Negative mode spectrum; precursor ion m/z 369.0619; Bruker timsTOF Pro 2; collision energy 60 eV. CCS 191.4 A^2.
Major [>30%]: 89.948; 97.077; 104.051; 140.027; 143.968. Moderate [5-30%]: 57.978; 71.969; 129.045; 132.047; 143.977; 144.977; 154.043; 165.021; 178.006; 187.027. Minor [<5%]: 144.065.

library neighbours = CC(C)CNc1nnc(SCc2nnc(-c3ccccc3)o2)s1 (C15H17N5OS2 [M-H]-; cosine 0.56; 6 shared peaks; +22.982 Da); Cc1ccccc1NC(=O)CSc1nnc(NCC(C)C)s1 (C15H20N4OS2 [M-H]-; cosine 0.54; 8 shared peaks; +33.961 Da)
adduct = [M-H]-
formula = C15H19ClN4OS2
fragments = 140.027 C7H7ClN-, 132.047 C8H6NO-, 104.051 C7H6N-, 71.969 C2OS-, 57.978 CNS-
rdbe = 8
smiles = Cc1ccc(NC(=O)CSc2nnc(NCC(C)C)s2)c(Cl)c1
